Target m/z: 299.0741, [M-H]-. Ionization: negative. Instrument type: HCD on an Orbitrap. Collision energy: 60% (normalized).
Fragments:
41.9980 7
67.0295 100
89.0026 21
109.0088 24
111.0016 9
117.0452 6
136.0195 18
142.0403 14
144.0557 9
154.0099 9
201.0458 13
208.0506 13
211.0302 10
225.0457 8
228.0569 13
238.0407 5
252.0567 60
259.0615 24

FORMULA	C15H10F2N4O
SMILES	O=C(Nc1cc(F)ccc1F)c1ccc(-n2cccn2)nc1
